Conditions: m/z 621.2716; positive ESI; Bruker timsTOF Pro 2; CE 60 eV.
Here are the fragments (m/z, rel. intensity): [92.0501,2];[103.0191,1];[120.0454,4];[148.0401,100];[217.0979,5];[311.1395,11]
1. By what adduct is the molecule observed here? [2M+H]+
2. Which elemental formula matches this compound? C18H18N2O3
3. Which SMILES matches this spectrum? NC(=O)c1cccc(C(=O)N2CCC(Oc3ccccc3)C2)c1
4. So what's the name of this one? 3-(3-phenoxypyrrolidine-1-carbonyl)benzamide
